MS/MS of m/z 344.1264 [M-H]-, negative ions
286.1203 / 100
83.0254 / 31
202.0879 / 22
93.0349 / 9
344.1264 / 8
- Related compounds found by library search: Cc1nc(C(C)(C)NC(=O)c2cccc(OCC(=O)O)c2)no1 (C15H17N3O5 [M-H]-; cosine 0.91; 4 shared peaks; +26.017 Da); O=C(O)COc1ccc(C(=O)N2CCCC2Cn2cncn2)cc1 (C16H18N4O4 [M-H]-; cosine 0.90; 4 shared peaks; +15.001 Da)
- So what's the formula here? C17H19N3O5
- Major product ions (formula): 286.1203 C15H16N3O3-, 202.0879 C12H12NO2-, 93.0349 C6H5O-, 83.0254 C3H3N2O-
- SMILES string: Cc1nc(C2(NC(=O)c3ccc(OCC(=O)O)cc3)CCCC2)no1
- MS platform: Bruker timsTOF Pro 2
- Collision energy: stepped 20/40/60 eV
- CCS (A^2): 196.8
